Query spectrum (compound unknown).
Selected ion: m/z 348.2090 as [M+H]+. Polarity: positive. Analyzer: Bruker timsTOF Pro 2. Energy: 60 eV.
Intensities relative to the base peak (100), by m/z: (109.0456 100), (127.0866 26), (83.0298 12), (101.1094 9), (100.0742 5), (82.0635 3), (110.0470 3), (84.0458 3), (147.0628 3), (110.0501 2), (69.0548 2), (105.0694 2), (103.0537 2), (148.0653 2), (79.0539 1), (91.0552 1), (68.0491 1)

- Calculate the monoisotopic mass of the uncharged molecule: 347.2009
- Precursor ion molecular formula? C19H27FN3O2+
- Precursor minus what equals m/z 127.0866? C13H16FNO
- Any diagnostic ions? 109.0456 = fluorobenzyl
- Formula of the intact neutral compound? C19H26FN3O2
- Double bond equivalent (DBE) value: 8
- Annotated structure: CC(=O)N1CCCN(C(=O)NC(c2ccc(F)cc2)C2CCC2)CC1
